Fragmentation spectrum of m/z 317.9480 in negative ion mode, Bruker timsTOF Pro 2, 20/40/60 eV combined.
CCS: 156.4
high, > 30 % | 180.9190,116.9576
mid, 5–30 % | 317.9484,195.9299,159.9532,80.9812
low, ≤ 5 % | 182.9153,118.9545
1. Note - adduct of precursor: [M-H]-
2. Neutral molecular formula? C8H8ClF2NO4S2
3. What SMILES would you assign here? S(=O)(=O)(NC(CC(F)F)C(=O)O)c1ccc(Cl)s1
4. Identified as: 2-(5-chlorothiophene-2-sulfonamido)-4,4-difluorobutanoic acid
